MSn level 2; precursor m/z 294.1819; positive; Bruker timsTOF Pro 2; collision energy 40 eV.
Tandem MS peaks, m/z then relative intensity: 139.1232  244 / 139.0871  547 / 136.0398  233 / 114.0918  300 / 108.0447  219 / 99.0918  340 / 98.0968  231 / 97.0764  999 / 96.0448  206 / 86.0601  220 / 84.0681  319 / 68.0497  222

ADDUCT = [M+H]+
FORMULA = C15H23N3O3
SMILES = CCC(O)CN1CCN(C(=O)COc2cccnc2)CC1
NAME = 1-[4-(2-hydroxybutyl)piperazin-1-yl]-2-(pyridin-3-yloxy)ethan-1-one
